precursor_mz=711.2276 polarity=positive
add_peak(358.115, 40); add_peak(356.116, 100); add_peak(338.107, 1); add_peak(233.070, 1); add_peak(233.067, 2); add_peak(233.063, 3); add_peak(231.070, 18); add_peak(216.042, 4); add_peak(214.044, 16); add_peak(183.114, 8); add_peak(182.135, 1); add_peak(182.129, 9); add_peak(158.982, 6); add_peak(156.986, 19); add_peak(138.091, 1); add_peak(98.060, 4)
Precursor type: [2M+H]+
Molecular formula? C16H19ClFN3O3
Main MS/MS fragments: 231.070 C10H13ClFN2O+, 182.129 C9H16N3O+, 98.060 C5H8NO+
Structure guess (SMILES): C1(C(=O)NCC(C)NC(=O)c2ccc(F)cc2Cl)CCCC(=O)N1
MS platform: Bruker timsTOF Pro 2
Which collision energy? 20/40/60 eV combined
Collision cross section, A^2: 242.0
